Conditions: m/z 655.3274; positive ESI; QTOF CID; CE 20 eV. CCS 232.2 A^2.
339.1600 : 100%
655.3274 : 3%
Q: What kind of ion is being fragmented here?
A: [2M+Na]+
Q: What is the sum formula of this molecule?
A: C17H21FN4O
Q: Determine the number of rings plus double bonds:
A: 9
